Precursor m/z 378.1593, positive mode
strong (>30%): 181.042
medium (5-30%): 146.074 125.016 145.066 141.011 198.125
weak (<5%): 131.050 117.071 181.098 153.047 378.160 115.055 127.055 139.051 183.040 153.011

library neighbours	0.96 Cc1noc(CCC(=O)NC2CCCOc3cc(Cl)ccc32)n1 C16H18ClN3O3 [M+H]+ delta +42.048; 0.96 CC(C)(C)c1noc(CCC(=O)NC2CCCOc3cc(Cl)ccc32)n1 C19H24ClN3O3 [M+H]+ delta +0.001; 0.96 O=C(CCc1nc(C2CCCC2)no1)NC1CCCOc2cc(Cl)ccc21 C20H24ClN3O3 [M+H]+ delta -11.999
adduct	[M+H]+
formula	C19H24ClN3O3
diagnostic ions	125.016 = chlorobenzyl
smiles	CCCc1noc(CCCC(=O)NC2CCCOc3cc(Cl)ccc32)n1
instrument	Bruker timsTOF Pro 2
collision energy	stepped 20/40/60 eV
ccs	195.5
